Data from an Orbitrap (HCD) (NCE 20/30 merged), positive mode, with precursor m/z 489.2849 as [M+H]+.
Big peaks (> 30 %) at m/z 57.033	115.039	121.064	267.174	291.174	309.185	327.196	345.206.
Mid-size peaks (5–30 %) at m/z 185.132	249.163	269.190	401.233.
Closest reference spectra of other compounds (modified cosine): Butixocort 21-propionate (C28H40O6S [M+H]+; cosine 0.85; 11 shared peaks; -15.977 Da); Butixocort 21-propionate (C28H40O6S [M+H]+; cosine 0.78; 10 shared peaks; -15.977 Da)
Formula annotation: C28H40O7
Assign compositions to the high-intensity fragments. 401.233 C24H33O5+; 345.206 C21H29O4+; 327.196 C21H27O3+; 309.185 C21H25O2+; 267.174 C19H23O+; 121.064 C8H9O+; 115.039 C5H7O3+; 57.033 C3H5O+
Deduced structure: C1(O)CC2(C)C(CCC2(OC(=O)CCC)C(=O)COC(=O)CC)C2CCC3=CC(=O)CCC3(C)C12
Structure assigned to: Hydrocortisone buteprate
